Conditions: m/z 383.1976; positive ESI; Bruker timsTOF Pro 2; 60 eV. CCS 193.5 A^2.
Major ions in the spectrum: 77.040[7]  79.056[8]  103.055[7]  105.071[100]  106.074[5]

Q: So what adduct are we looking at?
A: [M+H]+
Q: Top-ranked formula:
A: C22H26N2O4
Q: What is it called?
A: 3-(1-{1-[(3-methylphenyl)methyl]-2-oxo-1,2-dihydropyridine-3-carbonyl}piperidin-3-yl)propanoic acid
Q: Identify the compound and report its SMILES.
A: Cc1cccc(Cn2cccc(C(=O)N3CCCC(CCC(=O)O)C3)c2=O)c1
